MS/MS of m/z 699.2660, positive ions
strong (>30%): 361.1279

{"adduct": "[2M+Na]+", "neutral_mass": "338.1379", "formula": "C18H18N4O3", "fragments": "361.1279 C18H18N4NaO3+", "rdbe": "12", "instrument": "Bruker timsTOF Pro 2", "collision_energy": "40 eV", "ccs": "248.8"}
